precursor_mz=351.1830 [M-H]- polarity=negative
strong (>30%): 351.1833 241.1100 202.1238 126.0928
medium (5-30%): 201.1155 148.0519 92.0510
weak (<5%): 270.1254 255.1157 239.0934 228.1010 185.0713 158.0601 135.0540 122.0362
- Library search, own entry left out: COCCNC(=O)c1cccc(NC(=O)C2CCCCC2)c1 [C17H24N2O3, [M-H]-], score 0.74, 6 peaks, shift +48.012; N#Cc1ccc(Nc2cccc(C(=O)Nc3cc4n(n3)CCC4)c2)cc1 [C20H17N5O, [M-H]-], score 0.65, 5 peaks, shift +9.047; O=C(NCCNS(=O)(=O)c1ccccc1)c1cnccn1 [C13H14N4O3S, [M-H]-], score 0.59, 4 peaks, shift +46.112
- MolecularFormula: C20H24N4O2
- Precursor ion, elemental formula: C20H23N4O2-
- Give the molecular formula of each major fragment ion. 241.1100 C13H13N4O-; 202.1238 C13H16NO-; 126.0928 C7H12NO-
- Groups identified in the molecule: amide, benzene ring, pyrazole
- Predicted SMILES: O=C(Nc1cc2n(n1)CCC2)c1cccc(NC(=O)C2CCCCC2)c1
- Instrument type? Bruker timsTOF Pro 2
- CE: 40 eV
- CCS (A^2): 201.5
